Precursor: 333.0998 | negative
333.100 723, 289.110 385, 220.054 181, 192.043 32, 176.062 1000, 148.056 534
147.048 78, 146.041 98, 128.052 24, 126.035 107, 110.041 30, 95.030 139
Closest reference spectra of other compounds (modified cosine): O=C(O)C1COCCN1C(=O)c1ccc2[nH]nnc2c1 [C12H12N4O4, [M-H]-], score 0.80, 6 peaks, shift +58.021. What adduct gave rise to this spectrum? [M-H]-. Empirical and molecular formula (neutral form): C15H15FN4O4. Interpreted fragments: 289.110 C14H14FN4O2-, 176.062 C9H7FN3-, 95.030 C6H4F-. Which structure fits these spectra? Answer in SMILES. Cc1c(C(=O)N2CCOCC2C(=O)O)nnn1-c1ccc(F)cc1. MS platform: Bruker timsTOF Pro 2. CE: stepped 20/40/60 eV. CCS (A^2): 182.5.
